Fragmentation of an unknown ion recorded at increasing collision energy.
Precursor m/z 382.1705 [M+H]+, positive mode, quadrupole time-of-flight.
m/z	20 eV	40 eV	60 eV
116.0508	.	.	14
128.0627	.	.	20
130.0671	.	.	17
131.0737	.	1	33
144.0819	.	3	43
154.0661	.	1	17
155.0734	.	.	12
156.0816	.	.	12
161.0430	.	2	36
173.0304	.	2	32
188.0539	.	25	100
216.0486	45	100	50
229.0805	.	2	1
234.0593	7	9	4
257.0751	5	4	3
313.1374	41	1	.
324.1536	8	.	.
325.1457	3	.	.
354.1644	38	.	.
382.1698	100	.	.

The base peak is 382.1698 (C20H24N5OS+) when the collision energy is low and 188.0539 (C11H10NS+) when it is high.
- So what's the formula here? C20H23N5OS
- Any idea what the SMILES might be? Cc1ccc(-c2nc(C(=O)N3CCCC(Cn4ccnn4)C3)cs2)c(C)c1
